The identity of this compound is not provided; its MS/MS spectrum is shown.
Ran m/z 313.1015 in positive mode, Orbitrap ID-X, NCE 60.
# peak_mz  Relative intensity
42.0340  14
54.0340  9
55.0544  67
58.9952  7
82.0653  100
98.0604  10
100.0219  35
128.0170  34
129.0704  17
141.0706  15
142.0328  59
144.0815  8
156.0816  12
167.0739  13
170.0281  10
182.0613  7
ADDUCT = [M+H]+
FORMULA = C17H16N2O2S
GROUPS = amide, thioether, benzene ring
SMILES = Cc1nc(SCC(=O)Nc2cccc3ccccc23)oc1C
